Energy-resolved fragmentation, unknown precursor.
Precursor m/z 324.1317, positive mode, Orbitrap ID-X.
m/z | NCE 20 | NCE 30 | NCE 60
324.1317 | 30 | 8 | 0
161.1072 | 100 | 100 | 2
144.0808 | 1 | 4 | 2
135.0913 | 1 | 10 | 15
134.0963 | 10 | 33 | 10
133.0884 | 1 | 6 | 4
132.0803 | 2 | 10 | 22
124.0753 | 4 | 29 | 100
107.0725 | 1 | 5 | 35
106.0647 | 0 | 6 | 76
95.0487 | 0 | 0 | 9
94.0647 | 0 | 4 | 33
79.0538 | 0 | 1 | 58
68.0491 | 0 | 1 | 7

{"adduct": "[M+H]+", "fragments": "161.1072 C10H13N2+; 135.0913 C8H11N2+; 134.0963 C9H12N+; 132.0803 C9H10N+; 107.0725 C7H9N+; 106.0647 C7H8N+; 94.0647 C6H8N+", "formula": "C16H16F3N3O", "smiles": "Cc1cccc(CN2CC(Oc3ccnc(C(F)(F)F)c3)C2)n1", "name": "4-({1-[(6-methylpyridin-2-yl)methyl]azetidin-3-yl}oxy)-2-(trifluoromethyl)pyridine"}
